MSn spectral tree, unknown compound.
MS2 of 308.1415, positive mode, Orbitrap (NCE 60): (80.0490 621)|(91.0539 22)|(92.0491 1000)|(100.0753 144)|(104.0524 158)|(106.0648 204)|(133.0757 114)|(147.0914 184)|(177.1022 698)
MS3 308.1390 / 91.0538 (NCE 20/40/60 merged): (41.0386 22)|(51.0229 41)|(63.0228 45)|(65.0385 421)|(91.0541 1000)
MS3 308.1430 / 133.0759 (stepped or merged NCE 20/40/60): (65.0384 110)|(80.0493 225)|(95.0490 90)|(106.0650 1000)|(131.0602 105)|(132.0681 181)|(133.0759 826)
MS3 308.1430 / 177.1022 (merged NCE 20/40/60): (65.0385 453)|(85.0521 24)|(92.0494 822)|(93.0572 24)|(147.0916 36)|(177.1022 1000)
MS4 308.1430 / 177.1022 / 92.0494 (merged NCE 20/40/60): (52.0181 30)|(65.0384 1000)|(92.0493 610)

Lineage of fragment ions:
C15H22N3O2S+, minus C7H13NO2S gives C8H9N2+
C15H22N3O2S+, minus C5H9NOS gives C10H13N2O+, minus C4H7NO gives C6H6N+
1. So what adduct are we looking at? [M+H]+
2. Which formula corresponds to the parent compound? C15H21N3O2S
3. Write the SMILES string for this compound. O=C(C1CN(Cc2ccncc2)CCO1)N1CCSCC1
